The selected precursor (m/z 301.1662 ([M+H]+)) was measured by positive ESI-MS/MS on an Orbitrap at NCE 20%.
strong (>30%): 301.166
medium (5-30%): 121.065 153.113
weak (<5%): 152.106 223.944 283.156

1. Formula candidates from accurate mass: C16H20N4O2 (+1.0 ppm), C10H26Cl2N6 (-2.3 ppm), C13H24ClF3N2 (+3.0 ppm), C11H21ClN8 (+3.8 ppm); 12 CHNOPSFCl formulas within 5 ppm
2. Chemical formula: C16H20N4O2
3. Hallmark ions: 121.065 = methoxybenzyl
4. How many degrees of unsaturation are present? 9
5. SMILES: COc1ccc(CC(=O)NCc2ccnc(N(C)C)n2)cc1
